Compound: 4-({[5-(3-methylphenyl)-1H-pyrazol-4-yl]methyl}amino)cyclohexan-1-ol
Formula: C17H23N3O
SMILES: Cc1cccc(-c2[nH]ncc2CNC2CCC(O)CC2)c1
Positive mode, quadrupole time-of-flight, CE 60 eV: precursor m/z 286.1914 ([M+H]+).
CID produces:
127.055 100
144.081 76
115.055 72
91.055 70 C7H7+
117.070 61
130.066 60
154.065 56 C11H8N+
155.062 42 C10H7N2+
143.073 31
156.068 31 C10H8N2+
129.057 20
77.039 19 C6H5+
128.051 18 C9H6N+
103.054 17
153.058 16 C11H7N+
171.093 15 C11H11N2+
Collision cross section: 169.7
